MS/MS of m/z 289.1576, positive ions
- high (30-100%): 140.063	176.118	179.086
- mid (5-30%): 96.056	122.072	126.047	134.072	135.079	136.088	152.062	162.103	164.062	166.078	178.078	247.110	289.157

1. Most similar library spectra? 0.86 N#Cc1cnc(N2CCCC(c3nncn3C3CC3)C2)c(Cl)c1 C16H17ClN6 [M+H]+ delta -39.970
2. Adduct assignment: [M+H]+
3. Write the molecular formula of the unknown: C14H17FN6
4. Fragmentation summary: 176.118 C10H14N3+, 162.103 C9H12N3+, 140.063 C6H7FN3+, 136.088 C7H10N3+, 122.072 C6H8N3+
5. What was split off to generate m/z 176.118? C4H4FN3
6. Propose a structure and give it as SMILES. n1(C2CC2)cnnc1C1CCCN(c2ncc(F)cn2)C1
7. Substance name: 2-[3-(4-cyclopropyl-4H-1,2,4-triazol-3-yl)piperidin-1-yl]-5-fluoropyrimidine
8. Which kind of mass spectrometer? Bruker timsTOF Pro 2
9. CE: 40 eV
10. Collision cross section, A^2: 161.3
